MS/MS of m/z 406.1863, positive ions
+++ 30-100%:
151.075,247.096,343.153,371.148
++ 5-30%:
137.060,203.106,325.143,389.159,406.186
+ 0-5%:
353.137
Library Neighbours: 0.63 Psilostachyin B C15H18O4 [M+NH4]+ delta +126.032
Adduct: [M+NH4]+
Formula: C21H24O7
Precursor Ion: C21H28NO7+
Class: Furanoid lignans
Np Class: Shikimates and Phenylpropanoids > Lignans > Dibenzylbutyrolactone lignans
Name: Trachelogenin
Smiles: COc1cc(CC2(O)C(=O)OCC2Cc2ccc(OC)c(OC)c2)ccc1O
Reported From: Ipomoea cairica, Trachelospermum axillare, among others
Instrument: Orbitrap ID-X
Collision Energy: 15% (normalized)
